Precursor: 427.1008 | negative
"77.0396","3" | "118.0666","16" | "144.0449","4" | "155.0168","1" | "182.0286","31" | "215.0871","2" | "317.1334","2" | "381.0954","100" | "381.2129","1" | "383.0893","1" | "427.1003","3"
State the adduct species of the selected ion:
[M+HCOO]-
Q: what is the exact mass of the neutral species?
382.1021
Which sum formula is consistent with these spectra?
C17H22N2O4S2
What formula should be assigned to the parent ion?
C18H23N2O6S2-
Structure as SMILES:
O=C(NC1CCOC2(CCSC2)C1)NC1CS(=O)(=O)c2ccccc21
Which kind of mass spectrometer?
Bruker timsTOF Pro 2
Energy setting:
stepped 20/40/60 eV
CCS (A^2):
202.1
